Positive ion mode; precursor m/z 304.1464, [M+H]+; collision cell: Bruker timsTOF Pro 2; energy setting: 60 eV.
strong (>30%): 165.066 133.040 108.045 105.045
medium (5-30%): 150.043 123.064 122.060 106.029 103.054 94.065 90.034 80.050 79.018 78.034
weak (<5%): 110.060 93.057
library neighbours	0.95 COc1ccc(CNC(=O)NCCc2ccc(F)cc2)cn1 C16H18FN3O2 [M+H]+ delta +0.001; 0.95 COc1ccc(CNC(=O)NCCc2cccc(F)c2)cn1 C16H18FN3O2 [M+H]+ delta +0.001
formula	C16H18FN3O2
smiles	C(=O)(NCCc1ccccc1F)NCc1ccc(OC)nc1
